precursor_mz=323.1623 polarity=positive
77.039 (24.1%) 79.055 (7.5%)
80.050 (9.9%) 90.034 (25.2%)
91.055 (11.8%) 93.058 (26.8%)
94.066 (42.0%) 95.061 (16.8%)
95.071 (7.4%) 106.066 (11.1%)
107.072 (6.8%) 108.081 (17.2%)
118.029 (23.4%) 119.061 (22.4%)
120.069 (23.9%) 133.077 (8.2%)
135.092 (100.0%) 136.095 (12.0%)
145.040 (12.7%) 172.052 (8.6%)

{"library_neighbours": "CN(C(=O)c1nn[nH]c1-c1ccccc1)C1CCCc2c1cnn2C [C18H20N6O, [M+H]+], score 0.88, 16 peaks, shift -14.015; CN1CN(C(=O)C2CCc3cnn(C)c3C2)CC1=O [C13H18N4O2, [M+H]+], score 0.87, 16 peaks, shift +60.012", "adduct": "[M+H]+", "candidate_formulas": "C16H31ClS2 (-1.7 ppm), C17H18N6O (+2.5 ppm), C9H19F5N6O (+3.0 ppm), C9H22F4N6S (-3.9 ppm), C16H28ClFOS (+5.2 ppm); 39 CHNOPSFCl formulas within 10 ppm", "formula": "C17H18N6O", "precursor_ion": "C17H19N6O+", "diagnostic_ions": "77.039 = phenyl", "smiles": "Cn1ncc2c1CCCC2NC(=O)c1ccc(-n2cncn2)cc1", "instrument": "Bruker timsTOF Pro 2", "collision_energy": "60 eV", "ccs": "187.2"}
